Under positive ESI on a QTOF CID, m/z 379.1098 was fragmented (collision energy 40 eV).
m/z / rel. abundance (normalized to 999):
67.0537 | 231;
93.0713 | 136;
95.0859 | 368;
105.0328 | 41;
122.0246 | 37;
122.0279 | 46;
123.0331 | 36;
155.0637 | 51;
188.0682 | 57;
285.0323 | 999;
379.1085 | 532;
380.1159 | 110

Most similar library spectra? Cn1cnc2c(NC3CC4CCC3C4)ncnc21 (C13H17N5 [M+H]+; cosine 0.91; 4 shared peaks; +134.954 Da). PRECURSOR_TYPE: [M+Na]+. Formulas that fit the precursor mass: C19H20N2O3S (+3.1 ppm), C11H17ClN10O2 (-5.2 ppm), C24H20OS (-8.2 ppm); 99 CHNOPSFCl formulas within 10 ppm. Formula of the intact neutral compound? C19H20N2O3S. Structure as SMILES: O=C(CN1c2cccc3cccc(c23)S1(=O)=O)NC(C1CC1)C1CC1.
